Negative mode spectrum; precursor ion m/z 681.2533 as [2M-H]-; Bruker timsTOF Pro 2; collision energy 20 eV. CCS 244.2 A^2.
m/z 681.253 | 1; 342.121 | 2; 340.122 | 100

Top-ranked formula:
C16H23NO5S
Major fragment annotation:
340.122 C16H22NO5S-
